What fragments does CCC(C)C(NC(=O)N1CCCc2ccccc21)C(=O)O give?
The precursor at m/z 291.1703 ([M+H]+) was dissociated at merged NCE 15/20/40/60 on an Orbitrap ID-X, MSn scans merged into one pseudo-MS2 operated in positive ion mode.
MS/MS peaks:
ion at 77.038, 18 [C6H5+]; ion at 86.096, 12 [C5H12N+]; ion at 104.049, 13 [C7H6N+]; ion at 115.054, 17 [C9H7+]; ion at 117.057, 15 [C8H7N+]
ion at 118.065, 10 [C8H8N+]; ion at 132.044, 69 [C8H6NO+]; ion at 132.081, 28 [C9H10N+]; ion at 142.065, 15 [C10H8N+]; ion at 160.076, 100 [C10H10NO+]
ion at 245.165, 60 [C15H21N2O+]; ion at 291.170, 19 [C16H23N2O3+]
